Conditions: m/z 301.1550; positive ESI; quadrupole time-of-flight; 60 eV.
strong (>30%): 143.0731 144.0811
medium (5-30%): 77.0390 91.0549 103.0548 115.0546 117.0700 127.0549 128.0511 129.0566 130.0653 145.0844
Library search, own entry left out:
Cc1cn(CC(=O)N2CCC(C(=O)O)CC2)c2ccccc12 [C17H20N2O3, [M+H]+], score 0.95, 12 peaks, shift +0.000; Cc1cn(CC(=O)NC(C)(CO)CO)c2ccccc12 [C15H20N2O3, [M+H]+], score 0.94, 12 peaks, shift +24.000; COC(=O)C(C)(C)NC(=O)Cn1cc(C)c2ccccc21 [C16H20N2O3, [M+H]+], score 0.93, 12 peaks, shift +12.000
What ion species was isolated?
[M+H]+
Best-fit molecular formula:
C17H20N2O3
Identify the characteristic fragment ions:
130.0653 = indolylmethyl (quinolinium); 77.0390 = phenyl
What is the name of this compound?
1-[2-(3-methyl-1H-indol-1-yl)acetyl]piperidine-3-carboxylic acid
Canonical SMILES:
Cc1cn(CC(=O)N2CCCC(C(=O)O)C2)c2ccccc12
